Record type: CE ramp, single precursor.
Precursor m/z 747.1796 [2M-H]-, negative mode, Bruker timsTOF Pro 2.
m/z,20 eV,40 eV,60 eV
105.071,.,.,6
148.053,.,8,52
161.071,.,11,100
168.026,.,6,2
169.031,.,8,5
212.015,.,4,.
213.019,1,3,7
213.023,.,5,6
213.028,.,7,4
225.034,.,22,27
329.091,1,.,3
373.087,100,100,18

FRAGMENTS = 225.034 C9H9N2O3S-, 161.071 C9H9N2O-
FORMULA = C18H18N2O5S
SMILES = Cc1cc(C(=O)O)cc(S(=O)(=O)N2CC(=O)N(C)c3ccccc32)c1C
